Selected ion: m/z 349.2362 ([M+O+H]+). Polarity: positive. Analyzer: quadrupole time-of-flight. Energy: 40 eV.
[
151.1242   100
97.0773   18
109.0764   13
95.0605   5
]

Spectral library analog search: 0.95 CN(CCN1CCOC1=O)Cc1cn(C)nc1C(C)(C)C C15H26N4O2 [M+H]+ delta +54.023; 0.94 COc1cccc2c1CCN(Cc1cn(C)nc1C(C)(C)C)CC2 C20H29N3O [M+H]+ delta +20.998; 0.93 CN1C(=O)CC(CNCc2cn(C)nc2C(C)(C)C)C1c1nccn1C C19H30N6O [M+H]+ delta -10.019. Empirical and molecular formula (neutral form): C17H28N6O. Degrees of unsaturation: 7. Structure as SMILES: COC1CC(c2nncn2C)N(Cc2cn(C)nc2C(C)(C)C)C1.
